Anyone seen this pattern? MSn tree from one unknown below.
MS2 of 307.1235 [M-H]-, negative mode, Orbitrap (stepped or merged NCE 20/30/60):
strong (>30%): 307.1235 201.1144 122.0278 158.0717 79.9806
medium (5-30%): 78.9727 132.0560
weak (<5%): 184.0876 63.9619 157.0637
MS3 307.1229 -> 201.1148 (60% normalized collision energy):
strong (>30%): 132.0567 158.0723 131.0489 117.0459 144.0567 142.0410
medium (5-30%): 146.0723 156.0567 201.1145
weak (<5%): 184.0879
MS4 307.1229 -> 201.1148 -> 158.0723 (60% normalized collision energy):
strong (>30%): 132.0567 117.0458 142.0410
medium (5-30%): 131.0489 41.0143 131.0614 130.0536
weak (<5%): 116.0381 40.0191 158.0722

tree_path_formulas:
C14H19N4O2S- -(C3H6O2S)-> C11H13N4- -(C2H5N)-> C9H8N3-
Molecular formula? C14H20N4O2S. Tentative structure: c1ccc2nc(N3CCN(S(=O)(=O)CCC)CC3)[nH]c2c1.
